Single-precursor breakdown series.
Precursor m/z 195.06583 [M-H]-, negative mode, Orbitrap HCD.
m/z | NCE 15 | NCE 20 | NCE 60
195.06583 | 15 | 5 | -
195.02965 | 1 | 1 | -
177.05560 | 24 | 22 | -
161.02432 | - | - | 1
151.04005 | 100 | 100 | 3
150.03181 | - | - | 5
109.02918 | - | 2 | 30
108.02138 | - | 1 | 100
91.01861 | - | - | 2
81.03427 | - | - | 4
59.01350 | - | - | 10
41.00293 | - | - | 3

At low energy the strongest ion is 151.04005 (C8H7O3-), but at high energy 108.02138 (C6H4O2-) outgrows it.
{"formula": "C10H12O4", "smiles": "CC(O)CC(=O)c1cc(O)ccc1O"}
